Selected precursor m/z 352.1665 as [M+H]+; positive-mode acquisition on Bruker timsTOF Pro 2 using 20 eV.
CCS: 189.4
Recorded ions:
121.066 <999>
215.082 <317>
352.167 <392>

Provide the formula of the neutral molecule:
C20H21N3O3
Identify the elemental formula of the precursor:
C20H22N3O3+
Top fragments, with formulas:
215.082 C12H11N2O2+, 121.066 C8H9O+
Functional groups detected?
amide; methoxy; benzene ring; pyrimidine
Resolved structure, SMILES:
c1cccc2c(=O)[nH]c(CCCC(=O)NCc3ccc(OC)cc3)nc12
